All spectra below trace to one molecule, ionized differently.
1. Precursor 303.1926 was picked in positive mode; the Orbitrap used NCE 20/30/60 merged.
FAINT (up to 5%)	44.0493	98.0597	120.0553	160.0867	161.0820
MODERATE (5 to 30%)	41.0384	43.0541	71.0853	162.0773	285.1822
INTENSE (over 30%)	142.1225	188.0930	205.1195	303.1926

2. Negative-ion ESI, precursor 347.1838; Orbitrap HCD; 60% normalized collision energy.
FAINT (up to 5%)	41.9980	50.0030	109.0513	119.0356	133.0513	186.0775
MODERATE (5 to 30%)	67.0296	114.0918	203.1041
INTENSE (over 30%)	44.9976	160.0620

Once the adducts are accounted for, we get 302.1853 from 303.1926 as [M+H]+; 302.1856 from 347.1838 as [M+HCOO]-.
Suggest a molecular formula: C15H22N6O
What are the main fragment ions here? from the [M+HCOO]- precursor, 203.1041 C9H11N6-, 114.0918 C6H12NO-, 67.0296 C3H3N2-, 41.9980 CNO-
Output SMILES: CCC(CC)C(=O)NCCNc1ccc(-n2cccn2)nn1
